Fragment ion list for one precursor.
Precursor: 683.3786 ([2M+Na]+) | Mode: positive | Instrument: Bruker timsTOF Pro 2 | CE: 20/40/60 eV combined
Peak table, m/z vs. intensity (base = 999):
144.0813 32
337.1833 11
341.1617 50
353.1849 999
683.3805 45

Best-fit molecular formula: C19H26N2O3. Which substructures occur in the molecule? amide; lactam; benzene ring. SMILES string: CC(C)N(C(=O)CC1CC(=O)Nc2ccccc21)C1CCOCC1.
